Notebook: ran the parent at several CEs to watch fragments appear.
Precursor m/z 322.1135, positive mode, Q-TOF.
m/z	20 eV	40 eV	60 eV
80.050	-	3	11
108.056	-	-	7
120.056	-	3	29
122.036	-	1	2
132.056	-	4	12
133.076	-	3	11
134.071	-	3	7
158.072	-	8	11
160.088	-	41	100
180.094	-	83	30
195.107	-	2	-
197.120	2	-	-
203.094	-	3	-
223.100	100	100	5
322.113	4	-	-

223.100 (C10H12FN4O+) rules the low-energy spectrum, and 160.088 (C6H11FN3O+) rules the high-energy one.
Adduct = [M+H]+
Fragments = 223.100 C10H12FN4O+; 180.094 C9H11FN3+; 160.088 C6H11FN3O+; 158.072 C9H8N3+; 133.076 C8H9N2+; 132.056 C7H6N3+; 80.050 C5H6N+
Formula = C14H16FN5OS
Name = 3-{[(2S,4S)-4-fluoro-1-(pyridazin-3-yl)pyrrolidin-2-yl]methyl}-1-(thiophen-3-yl)urea
Smiles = n1ncccc1N1CC(F)CC1CNC(=O)Nc1ccsc1
